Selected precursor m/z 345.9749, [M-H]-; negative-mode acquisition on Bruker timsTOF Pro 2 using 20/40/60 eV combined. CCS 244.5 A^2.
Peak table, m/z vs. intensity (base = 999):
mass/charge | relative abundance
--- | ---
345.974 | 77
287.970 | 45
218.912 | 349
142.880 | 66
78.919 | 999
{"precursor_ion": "C12H13BrNO4S-", "formula": "C12H14BrNO4S", "groups": "carboxylic acid, sulfonamide, benzene ring, aryl bromide", "smiles": "c1ccc(S(=O)(=O)N(CC(=O)O)CC2CC2)c(Br)c1"}
